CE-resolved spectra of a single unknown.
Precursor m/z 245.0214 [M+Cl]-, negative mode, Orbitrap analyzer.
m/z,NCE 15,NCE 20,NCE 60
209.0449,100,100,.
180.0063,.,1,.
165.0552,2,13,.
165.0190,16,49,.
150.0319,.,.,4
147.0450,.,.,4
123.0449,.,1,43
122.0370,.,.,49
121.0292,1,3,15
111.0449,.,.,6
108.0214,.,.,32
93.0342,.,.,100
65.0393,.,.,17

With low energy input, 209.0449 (C10H9O5-) is the prominent product ion; with high energy input, 93.0342 (C6H5O-) is.
Key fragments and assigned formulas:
209.0449 C10H9O5-; 165.0552 C9H9O3-; 165.0190 C8H5O4-; 123.0449 C7H7O2-; 122.0370 C7H6O2-; 121.0292 C7H5O2-; 108.0214 C6H4O2-; 93.0342 C6H5O-
Molecular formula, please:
C10H10O5
Assign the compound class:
Benzene and substituted derivatives / Benzoic acids and derivatives
Connectivity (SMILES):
CC1OC(=O)c2c(O)ccc(O)c2C1O
